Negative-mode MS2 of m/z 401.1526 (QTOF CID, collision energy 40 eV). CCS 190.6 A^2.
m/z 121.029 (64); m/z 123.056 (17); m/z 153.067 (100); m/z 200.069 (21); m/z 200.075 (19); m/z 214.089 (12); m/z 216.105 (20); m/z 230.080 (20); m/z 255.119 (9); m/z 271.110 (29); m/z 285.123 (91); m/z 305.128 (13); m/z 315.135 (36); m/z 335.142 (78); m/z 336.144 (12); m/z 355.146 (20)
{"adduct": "[M+HCOO]-", "neutral_mass": "356.1548", "formula": "C17H22F2N2O4", "fragments": "335.142 C17H20FN2O4-, 285.123 C16H17N2O3-, 153.067 C7H9N2O2-", "smiles": "O=C(NCc1ccc2c(c1)OCCCO2)C1COCCN1CC(F)F"}
